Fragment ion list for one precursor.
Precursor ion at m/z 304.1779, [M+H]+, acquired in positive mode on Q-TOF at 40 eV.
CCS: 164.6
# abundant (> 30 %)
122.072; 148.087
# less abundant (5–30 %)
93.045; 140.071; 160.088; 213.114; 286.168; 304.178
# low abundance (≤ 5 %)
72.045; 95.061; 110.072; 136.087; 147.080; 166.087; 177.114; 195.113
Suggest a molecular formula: C15H21N5O2. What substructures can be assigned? amide; lactam; aniline nitrogen; pyrimidine. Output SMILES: N1(c2ncc(C)cn2)CC(N2CC(C(=O)N(C)C)CC2=O)C1. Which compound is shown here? N,N-dimethyl-1-[1-(5-methylpyrimidin-2-yl)azetidin-3-yl]-5-oxopyrrolidine-3-carboxamide.
